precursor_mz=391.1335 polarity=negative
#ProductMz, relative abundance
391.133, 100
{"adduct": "[M-H]-", "formula": "C19H24N2O5S", "instrument": "Orbitrap ID-X", "collision_energy": "NCE 20%"}
